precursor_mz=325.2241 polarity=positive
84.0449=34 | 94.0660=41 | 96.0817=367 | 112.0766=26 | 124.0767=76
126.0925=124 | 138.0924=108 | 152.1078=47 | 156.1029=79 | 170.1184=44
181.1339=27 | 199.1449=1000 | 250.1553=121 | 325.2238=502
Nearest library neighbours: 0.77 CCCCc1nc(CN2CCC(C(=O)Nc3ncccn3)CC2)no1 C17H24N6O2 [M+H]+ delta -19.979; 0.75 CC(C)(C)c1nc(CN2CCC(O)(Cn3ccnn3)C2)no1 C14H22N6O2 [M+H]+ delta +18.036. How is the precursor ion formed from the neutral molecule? [M+H]+. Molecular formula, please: C16H28N4O3. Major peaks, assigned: 250.1553 C13H20N3O2+, 199.1449 C10H19N2O2+, 138.0924 C8H12NO+, 126.0925 C7H12NO+, 96.0817 C6H10N+. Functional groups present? amide, alcohol, tertiary amine, piperidine. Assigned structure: CC(O)CNC(=O)C1CCN(Cc2noc(C(C)(C)C)n2)CC1. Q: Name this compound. 1-[(5-tert-butyl-1,2,4-oxadiazol-3-yl)methyl]-N-(2-hydroxypropyl)piperidine-4-carboxamide. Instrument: Bruker timsTOF Pro 2. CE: stepped 20/40/60 eV. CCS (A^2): 186.4.
